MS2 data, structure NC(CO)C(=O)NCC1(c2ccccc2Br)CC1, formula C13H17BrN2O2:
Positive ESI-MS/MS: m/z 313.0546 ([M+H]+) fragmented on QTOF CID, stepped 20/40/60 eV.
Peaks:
ProductMz	130.0775	129.0699	226.0231	115.0544	208.9962	128.0622	313.0546	168.9651	180.9653	105.0655	102.0463	147.1025	127.0549
intensity	100	79	57	32	28	20	15	9	6	5	5	5	3
annotation	C10H10+	C10H9+	C10H13BrN+	C9H7+	C10H10Br+	C10H8+	C13H18BrN2O2+	C7H6Br+	C8H6Br+	C3H9N2O2+	-	C10H13N+	C10H7+
